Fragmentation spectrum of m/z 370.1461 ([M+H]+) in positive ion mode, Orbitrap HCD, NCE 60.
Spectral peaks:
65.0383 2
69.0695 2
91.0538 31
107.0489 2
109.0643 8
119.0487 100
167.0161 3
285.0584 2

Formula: C21H23NO3S
Smiles: COc1ccc(C(=S)N2CCCCC2)cc1OC(=O)c1cccc(C)c1
